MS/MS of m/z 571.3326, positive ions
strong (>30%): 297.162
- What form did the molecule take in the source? [2M+Na]+
- Assigned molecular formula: C13H26N2O2S
- MS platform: Bruker timsTOF Pro 2
- Energy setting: 20/40/60 eV combined
- CCS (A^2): 241.2
